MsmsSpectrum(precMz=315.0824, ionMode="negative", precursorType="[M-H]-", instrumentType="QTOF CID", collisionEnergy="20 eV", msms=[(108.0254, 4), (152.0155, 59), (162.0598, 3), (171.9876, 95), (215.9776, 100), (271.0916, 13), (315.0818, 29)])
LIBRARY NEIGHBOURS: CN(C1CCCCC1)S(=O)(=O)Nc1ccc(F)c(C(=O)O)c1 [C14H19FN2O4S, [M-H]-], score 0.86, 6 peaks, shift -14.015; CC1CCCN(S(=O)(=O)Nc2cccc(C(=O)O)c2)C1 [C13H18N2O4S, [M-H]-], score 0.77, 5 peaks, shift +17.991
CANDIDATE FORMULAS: C13H17FN2O4S (+1.2 ppm), C15H19Cl2FN2 (-4.0 ppm), C15H18ClFO4 (+6.0 ppm), C13H12N6O4 (-7.4 ppm), C21H16OS (-7.9 ppm); 65 CHNOPSFCl formulas within 10 ppm
FORMULA: C13H17FN2O4S
NEUTRAL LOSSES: CO2 (carbon dioxide) to 271.0916
SMILES: CC1CCN(S(=O)(=O)Nc2ccc(F)c(C(=O)O)c2)CC1
